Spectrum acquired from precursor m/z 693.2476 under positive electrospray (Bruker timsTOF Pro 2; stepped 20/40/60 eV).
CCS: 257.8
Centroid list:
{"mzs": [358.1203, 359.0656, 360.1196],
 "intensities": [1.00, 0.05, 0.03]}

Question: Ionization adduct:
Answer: [2M+Na]+
Question: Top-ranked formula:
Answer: C16H21N3O3S
Question: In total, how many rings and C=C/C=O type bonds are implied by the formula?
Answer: 8
